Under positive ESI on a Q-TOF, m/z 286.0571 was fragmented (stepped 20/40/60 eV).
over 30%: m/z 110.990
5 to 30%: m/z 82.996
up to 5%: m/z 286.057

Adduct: [M+H]+
Formula: C12H15NO3S2
Fragments: 110.990 C5H3OS+; 82.996 C4H3S+
Rdbe: 6
Smiles: C=CCN(C(=O)c1ccsc1)C1CCS(=O)(=O)C1
